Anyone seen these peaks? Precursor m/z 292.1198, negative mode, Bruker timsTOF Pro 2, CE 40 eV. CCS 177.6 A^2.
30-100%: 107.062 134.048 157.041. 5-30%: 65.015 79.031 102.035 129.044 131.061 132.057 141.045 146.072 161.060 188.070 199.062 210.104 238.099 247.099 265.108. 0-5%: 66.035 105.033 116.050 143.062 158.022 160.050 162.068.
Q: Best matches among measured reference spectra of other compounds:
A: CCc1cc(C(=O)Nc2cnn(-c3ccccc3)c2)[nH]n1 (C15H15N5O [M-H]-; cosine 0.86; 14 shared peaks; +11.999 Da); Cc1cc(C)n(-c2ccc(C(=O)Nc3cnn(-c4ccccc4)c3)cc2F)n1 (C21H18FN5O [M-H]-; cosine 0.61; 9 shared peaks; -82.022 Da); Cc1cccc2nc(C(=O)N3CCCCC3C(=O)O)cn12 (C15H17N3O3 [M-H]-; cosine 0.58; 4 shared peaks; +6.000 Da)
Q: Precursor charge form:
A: [M-H]-
Q: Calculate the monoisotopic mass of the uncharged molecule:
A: 293.1277
Q: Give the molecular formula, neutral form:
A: C16H15N5O
Q: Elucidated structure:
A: O=C(Nc1cnn(-c2ccccc2)c1)c1cc(C2CC2)[nH]n1
